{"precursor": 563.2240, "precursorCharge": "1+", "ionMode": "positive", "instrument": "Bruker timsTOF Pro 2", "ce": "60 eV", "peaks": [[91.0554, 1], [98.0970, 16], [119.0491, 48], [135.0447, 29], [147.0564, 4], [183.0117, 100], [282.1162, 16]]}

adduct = [2M+H]+
formula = C14H19NO3S
smiles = C1CCC(C)CN1S(=O)(=O)c1ccc2c(c1)CCO2
